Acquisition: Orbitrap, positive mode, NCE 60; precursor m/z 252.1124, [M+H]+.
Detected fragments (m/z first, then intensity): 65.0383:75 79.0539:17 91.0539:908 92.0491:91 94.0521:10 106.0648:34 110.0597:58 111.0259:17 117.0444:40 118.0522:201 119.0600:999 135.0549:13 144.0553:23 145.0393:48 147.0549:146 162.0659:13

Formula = C15H13N3O
Smiles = O=C(NCc1ccccc1)c1c[nH]c2ncccc12
